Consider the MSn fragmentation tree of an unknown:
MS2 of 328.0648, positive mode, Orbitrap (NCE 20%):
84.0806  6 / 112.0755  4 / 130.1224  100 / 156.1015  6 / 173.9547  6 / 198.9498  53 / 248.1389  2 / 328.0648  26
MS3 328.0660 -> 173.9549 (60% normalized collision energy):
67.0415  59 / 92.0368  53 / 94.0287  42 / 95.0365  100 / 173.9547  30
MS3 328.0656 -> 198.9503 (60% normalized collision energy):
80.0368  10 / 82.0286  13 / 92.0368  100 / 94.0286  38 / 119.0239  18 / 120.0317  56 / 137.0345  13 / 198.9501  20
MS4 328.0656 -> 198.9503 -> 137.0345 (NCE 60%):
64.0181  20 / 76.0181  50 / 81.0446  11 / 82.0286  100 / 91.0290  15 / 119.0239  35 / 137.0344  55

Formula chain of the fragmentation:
C13H19BrN3O2+ -(C7H15NO)-> C6H4BrN2O+
{"adduct": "[M+H]+", "formula": "C13H18BrN3O2", "smiles": "c1(NC(=O)N2CCC(COCC)C2)ccncc1Br"}
